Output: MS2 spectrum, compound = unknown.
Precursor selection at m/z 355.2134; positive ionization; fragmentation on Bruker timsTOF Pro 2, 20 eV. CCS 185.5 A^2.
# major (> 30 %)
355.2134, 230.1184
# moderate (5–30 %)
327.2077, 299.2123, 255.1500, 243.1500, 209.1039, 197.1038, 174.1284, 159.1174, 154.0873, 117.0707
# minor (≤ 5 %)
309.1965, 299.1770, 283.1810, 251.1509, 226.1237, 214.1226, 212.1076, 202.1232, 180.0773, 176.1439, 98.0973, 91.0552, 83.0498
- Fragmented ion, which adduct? [M+H]+
- Precursor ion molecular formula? C20H27N4O2+
- Major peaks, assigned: 209.1039 C9H13N4O2+, 197.1038 C8H13N4O2+, 174.1284 C12H16N+, 159.1174 C12H15+, 117.0707 C9H9+
- m/z 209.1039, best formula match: C9H13N4O2+
- Assign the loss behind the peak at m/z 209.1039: C11H14
- Which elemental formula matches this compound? C20H26N4O2
- Sum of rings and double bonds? 10
- Which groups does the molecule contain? amide; benzene ring; pyrrolidine
- Exam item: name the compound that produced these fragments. 4-(4,4-dimethyl-2-phenylpyrrolidine-1-carbonyl)-1-(oxan-4-yl)-1H-1,2,3-triazole
- Which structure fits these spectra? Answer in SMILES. CC1(C)CC(c2ccccc2)N(C(=O)c2cn(C3CCOCC3)nn2)C1
